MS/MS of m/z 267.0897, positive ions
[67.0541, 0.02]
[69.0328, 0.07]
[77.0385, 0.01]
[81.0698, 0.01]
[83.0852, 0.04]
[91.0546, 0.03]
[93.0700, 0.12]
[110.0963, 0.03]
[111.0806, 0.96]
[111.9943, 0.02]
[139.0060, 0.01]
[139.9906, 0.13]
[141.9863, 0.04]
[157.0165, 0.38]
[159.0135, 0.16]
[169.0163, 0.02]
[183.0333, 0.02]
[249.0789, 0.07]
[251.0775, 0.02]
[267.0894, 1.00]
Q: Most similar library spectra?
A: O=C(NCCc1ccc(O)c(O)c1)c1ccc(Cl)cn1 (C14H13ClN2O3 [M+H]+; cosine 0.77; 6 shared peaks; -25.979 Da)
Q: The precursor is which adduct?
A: [M+H]+
Q: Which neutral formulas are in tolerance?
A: C13H15ClN2O2 (+0.8 ppm), C9H13F3N4S (+4.2 ppm), C11H14N4O2S (-5.0 ppm), C12H20Cl2O2 (-6.1 ppm), C6H12ClFN8O (+6.6 ppm); 25 CHNOPSFCl formulas within 10 ppm
Q: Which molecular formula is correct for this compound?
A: C13H15ClN2O2
Q: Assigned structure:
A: O=C(NC1CC2OCCCC12)c1ccc(Cl)cn1
Q: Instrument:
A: Bruker timsTOF Pro 2
Q: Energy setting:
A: 20 eV
Q: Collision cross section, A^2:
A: 156.3
